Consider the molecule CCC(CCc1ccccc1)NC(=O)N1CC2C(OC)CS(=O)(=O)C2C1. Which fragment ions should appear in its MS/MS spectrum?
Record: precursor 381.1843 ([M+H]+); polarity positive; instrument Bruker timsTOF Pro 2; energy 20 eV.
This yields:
- Tall [30-100%]: 192.0694
- Medium [5-30%]: 218.0487 235.0751 381.1844
Ion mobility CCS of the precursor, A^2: 184.7
